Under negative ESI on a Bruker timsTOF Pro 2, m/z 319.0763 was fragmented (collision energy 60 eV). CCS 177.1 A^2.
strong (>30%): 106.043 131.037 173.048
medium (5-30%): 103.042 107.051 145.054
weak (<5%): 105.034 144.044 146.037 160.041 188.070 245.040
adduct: [M-H]-
formula: C15H16N2O4S
fragments: 146.037 C9H6O2-; 145.054 C9H7NO-; 144.044 C9H6NO-; 131.037 C8H5NO-; 107.051 C7H7O-; 106.043 C7H6O-; 103.042 C7H5N-
groups: carboxylic acid, amide, methoxy, benzene ring, thiazole
name: 2-{2-[(3-methoxy-4-methylphenyl)formamido]ethyl}-1,3-thiazole-4-carboxylic acid
smiles: COc1cc(C(=O)NCCc2nc(C(=O)O)cs2)ccc1C
